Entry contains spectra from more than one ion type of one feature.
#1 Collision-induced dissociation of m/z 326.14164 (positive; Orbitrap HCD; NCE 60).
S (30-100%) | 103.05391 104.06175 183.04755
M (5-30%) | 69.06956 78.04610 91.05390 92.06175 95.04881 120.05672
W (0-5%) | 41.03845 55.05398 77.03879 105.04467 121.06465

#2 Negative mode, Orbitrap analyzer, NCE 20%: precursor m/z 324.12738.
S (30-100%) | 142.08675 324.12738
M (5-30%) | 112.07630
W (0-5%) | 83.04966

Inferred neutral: 325.1344 from 326.14164 as [M+H]+; 325.1347 from 324.12738 as [M-H]-
- What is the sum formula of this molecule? C16H23NO4S
- Fragment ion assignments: from the [M-H]- precursor, 142.08675 C7H12NO2-; 112.07630 C6H10NO-
- Which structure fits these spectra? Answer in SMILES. Cc1ccc(CNC(=O)C2(C(C)C)COC2)cc1S(C)(=O)=O
- Any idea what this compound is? N-[(3-methanesulfonyl-4-methylphenyl)methyl]-3-(propan-2-yl)oxetane-3-carboxamide
